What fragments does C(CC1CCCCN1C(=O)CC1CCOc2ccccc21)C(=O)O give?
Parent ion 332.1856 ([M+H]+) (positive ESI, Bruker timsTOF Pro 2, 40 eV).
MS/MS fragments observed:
**+++ (>30%)** 133.066, 140.108
**++ (5-30%)** 105.070, 158.119
**+ (<5%)** 122.097, 131.050
CCS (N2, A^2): 174.6
